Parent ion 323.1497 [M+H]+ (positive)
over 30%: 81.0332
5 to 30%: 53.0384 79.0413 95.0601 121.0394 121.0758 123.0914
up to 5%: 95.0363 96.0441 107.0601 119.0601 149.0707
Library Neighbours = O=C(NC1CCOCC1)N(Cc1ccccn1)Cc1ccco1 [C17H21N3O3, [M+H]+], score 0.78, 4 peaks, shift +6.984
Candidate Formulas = C10H22N6O4S (+0.3 ppm), C14H23FO7 (-1.1 ppm), C10H19F5N4O2 (-1.2 ppm), C18H18N4O2 (-1.7 ppm); 20 CHNOPSFCl formulas within 5 ppm
Formula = C18H18N4O2
Fragments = 123.0914 C7H11N2+; 121.0758 C7H9N2+; 121.0394 C6H5N2O+; 96.0441 C5H6NO+; 95.0601 C5H7N2+; 81.0332 C5H5O+; 79.0413 C5H5N+; 53.0384 C4H5+
Smiles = Cn1nc2c(c1C(=O)N(Cc1ccco1)c1ccccn1)CCC2
Instrument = Orbitrap ID-X
Collision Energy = 60% (normalized)
